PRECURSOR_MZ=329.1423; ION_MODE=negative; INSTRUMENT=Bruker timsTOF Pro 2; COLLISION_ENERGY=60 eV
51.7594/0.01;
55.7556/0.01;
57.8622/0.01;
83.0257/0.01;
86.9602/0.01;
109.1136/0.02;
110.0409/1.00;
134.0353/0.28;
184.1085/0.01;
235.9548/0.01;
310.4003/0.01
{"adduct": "[M-H]-", "formula": "C17H19FN4O2", "smiles": "COc1nccnc1N1CCC(C(=O)Nc2cccc(F)c2)CC1"}
